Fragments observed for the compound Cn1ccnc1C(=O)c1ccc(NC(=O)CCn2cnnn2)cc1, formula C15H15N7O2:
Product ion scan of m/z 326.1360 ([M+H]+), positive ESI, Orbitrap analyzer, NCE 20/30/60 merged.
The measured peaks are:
mass/charge = 127.0498 120.0440 202.0971 298.1296 253.0465 326.1353 216.0765 145.0393 132.0441 83.0600 109.0393 228.0765 100.1117 256.1085 157.0758 200.0816 227.0925 54.0335 92.0491 55.0288
Intensity = 1.00 0.82 0.58 0.28 0.27 0.25 0.23 0.21 0.19 0.18 0.17 0.16 0.13 0.13 0.12 0.11 0.11 0.10 0.09 0.08
annotation = - [C7H6NO+] [C11H12N3O+] - - [C15H16N7O2+] [C11H10N3O2+] - [C8H6NO+] [C4H7N2+] [C5H5N2O+] [C12H10N3O2+] - [C14H14N3O2+] [C10H9N2+] [C11H10N3O+] - [C3H4N+] [C6H6N+] -
